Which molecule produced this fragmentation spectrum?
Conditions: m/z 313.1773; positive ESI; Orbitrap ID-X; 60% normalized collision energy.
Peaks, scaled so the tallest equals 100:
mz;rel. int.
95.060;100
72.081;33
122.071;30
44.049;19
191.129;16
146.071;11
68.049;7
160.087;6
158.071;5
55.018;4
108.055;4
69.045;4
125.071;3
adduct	[M+H]+
formula	C16H20N6O
smiles	c1(N2CC3CN(C(=O)C(C)n4cccn4)CC3C2)ncccn1
name	2-(1H-pyrazol-1-yl)-1-[5-(pyrimidin-2-yl)-octahydropyrrolo[3,4-c]pyrrol-2-yl]propan-1-one
